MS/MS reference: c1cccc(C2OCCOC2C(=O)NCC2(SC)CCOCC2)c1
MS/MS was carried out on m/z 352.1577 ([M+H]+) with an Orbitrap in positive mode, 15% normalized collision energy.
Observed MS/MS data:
145.0682/100 C7H13OS+|304.1549/97 C17H22NO4+|97.0647/46 C6H9O+|165.0912/22 C10H13O2+|352.1576/18 C18H26NO4S+|208.0971/13 C11H14NO3+|121.0648/11 C8H9O+|188.0741/10 C8H14NO2S+|73.0283/10 C3H5O2+|274.1443/6 C16H20NO3+|114.0914/4 C6H12NO+|232.1335/3 C14H18NO2+|191.0705/3 C11H11O3+|163.0754/3 C10H11O2+
